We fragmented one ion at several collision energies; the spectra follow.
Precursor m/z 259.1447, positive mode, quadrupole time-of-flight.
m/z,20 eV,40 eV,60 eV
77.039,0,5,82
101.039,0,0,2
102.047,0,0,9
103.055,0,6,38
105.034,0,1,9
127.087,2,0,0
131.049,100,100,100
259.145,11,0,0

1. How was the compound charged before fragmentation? [M+H]+
2. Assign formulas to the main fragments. 131.049 C9H7O+; 103.055 C8H7+; 77.039 C6H5+
3. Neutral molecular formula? C15H18N2O2
4. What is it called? (3S,4S)-1-[(1-benzofuran-2-yl)methyl]-4-methylpyrrolidine-3-carboxamide
5. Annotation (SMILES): C1C(C(N)=O)C(C)CN1Cc1cc2ccccc2o1
